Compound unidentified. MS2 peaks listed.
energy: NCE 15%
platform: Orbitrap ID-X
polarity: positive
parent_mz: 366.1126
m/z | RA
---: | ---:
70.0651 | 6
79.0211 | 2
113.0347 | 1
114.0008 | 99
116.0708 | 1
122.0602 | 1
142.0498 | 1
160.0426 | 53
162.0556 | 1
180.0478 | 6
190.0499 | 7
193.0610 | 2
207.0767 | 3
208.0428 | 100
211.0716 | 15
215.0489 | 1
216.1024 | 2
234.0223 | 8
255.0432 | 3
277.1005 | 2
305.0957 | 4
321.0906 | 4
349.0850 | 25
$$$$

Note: [M+H]+ assumed; M = 366.1126 - 1.0073 = 365.1053 Da.
5 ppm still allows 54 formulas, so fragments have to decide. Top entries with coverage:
C13H20FN3O6S -1.0 ppm, 85%
C15H25FNO2PS2 +1.3 ppm, 93%
C16H19N3O5S +2.1 ppm, 100%
C14H21F2N3O2S2 +2.7 ppm, 99%
The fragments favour C16H19N3O5S (+2.1 ppm; RDBE 9).
Taking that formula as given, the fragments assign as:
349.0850 C16H17N2O5S+, loss of ammonia (H3N)
234.0223 C11H8NO3S+, loss of C5H12N2O2
211.0716 C9H11N2O4+, loss of C7H9NOS
208.0428 C10H10NO2S+, loss of C6H10N2O3
190.0499 C10H8NO3+, loss of C6H12N2O2S
160.0426 C6H10NO2S+, loss of C10H10N2O3
114.0008 C4H4NOS+, loss of C12H16N2O4
Portions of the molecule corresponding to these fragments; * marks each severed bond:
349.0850 *C(C(=O)NC1C(=O)N2C1SC(C)(C)C2C(=O)O)c1ccc(O)cc1
160.0426 *C1SC(C)(C)C(C(=O)O)N1*
The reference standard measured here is amoxicillin, C16H19N3O5S, CC1(C)SC2C(NC(=O)C(N)c3ccc(O)cc3)C(=O)N2C1C(=O)O.
Reported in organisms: Podophyllum peltatum, Arundo donax
